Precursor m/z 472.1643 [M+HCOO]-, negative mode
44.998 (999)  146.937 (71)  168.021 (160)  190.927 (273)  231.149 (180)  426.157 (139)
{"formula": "C23H26ClN3O3", "rdbe": "12", "name": "1-(6-CHLORO-3,4-DIHYDRO-2H-1,4-BENZOXAZINE-4-CARBONYL)-N-(1-PHENYLETHYL)PIPERIDINE-4-CARBOXAMIDE", "smiles": "C1CN(C(=O)N2CCOc3ccc(Cl)cc32)CCC1C(=O)NC(C)c1ccccc1", "instrument": "Orbitrap ID-X", "collision_energy": "20% (normalized)"}
